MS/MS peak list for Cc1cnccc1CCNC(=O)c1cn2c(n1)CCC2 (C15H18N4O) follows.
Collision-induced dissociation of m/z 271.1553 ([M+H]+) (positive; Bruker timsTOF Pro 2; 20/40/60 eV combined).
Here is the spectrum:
77.0388: 47 "C6H5+"
80.0498: 27 "C5H6N+"
92.0502: 31 "C6H6N+"
107.0249: 25 "C5H3N2O+"
107.0613: 22 "C6H7N2+"
118.0661: 36 "C8H8N+"
120.0816: 1000 "C8H10N+"
135.0561: 424 "C7H7N2O+"
152.0826: 177 "C7H10N3O+"
271.1557: 37 "C15H19N4O+"
